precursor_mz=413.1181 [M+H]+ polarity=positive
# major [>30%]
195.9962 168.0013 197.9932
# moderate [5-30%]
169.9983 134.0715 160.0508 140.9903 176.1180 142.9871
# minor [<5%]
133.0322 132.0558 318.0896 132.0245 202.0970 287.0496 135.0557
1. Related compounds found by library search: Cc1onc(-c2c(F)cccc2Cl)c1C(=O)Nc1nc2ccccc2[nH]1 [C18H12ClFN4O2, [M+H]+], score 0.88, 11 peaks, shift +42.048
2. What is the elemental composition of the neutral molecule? C21H18ClFN4O2
3. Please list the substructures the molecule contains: amide; benzene ring; imidazole; aryl fluoride; aryl chloride
4. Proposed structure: CCCn1c(NC(=O)c2c(-c3c(F)cccc3Cl)noc2C)nc2ccccc21
5. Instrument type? Bruker timsTOF Pro 2
6. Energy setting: 60 eV
7. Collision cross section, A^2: 189.2
